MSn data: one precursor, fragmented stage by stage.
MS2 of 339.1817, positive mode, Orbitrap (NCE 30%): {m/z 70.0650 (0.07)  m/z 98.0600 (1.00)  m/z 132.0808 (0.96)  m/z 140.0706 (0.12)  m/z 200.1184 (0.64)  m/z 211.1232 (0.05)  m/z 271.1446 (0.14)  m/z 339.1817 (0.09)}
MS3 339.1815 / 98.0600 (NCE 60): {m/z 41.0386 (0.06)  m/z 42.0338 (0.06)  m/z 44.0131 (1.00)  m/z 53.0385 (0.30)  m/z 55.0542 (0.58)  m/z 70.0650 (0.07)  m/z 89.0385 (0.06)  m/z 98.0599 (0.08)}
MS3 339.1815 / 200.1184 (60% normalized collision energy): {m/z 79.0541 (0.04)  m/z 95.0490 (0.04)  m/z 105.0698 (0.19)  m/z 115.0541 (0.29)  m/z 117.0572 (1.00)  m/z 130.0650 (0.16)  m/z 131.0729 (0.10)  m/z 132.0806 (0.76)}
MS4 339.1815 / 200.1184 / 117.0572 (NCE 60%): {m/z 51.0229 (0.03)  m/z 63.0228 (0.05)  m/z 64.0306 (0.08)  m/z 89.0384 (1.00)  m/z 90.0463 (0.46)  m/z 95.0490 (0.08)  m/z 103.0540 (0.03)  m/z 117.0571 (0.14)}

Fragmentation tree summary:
C19H23N4O2+, minus C14H15N3O gives C5H8NO+
C19H23N4O2+, minus C7H9NO2 gives C12H14N3+, minus C4H7N2 gives C8H7N+
- What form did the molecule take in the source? [M+H]+
- Composition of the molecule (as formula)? C19H22N4O2
- Connectivity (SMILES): CC(=O)N1CCC(C(=O)N2CC(n3cccn3)Cc3ccccc32)C1
